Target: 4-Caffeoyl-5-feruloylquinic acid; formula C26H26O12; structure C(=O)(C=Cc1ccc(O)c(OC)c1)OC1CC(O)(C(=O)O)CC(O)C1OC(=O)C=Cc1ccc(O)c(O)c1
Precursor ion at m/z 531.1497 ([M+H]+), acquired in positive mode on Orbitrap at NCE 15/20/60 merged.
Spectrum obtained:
177.0546	999	C10H9O3+
145.0282	575	C9H5O2+
163.0388	175	C9H7O3+
117.0332	175	C8H5O+
149.0595	67	C9H9O2+
135.0438	61	C8H7O2+
89.0383	58	C7H5+
513.1382	51	C26H25O11+
